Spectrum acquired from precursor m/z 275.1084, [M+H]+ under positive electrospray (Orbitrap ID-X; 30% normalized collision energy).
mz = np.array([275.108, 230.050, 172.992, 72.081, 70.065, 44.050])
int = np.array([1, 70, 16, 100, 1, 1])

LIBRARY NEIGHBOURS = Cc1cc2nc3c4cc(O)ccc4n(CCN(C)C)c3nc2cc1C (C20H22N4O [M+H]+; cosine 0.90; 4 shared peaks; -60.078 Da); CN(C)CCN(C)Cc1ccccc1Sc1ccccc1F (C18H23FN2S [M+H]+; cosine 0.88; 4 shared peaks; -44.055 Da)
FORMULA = C13H20Cl2N2
FRAGMENTS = 230.050 C11H14Cl2N+, 172.992 C8H7Cl2+, 72.081 C4H10N+
CLASS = Benzene and substituted derivatives / Phenethylamines
SMILES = CN(C)CCN(C)CCc1ccc(Cl)c(Cl)c1
